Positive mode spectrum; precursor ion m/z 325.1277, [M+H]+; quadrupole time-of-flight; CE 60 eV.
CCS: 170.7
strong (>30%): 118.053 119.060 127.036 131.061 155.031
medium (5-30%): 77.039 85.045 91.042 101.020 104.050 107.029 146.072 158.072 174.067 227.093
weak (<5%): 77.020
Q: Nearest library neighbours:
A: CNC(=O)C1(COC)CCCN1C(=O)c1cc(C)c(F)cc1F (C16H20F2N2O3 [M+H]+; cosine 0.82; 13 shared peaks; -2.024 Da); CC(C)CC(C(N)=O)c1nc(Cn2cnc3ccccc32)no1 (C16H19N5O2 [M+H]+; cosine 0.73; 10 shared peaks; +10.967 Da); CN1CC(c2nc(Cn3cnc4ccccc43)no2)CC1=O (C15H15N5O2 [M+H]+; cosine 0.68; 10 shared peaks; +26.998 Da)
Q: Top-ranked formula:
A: C15H15F3N4O
Q: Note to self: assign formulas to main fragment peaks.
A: 227.093 C12H11N4O+, 131.061 C8H7N2+, 119.060 C7H7N2+, 118.053 C7H6N2+, 85.045 C5H6F+, 77.039 C6H5+, 77.020 C3H3F2+
Q: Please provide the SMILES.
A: CCC(CC(F)(F)F)c1nc(Cn2cnc3ccccc32)no1
